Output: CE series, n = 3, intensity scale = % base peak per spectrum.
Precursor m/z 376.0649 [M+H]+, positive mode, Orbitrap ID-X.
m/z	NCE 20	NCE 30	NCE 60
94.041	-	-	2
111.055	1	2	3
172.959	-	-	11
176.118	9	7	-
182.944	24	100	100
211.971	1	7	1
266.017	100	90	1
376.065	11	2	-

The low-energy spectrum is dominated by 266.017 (C12H13BrNO+), the high-energy spectrum by 182.944 (C7H4BrO+).
Formula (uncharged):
C17H18BrN3O2
Proposed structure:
Cc1ccc(OCC2CCN(C(=O)c3cccc(Br)c3)C2)nn1
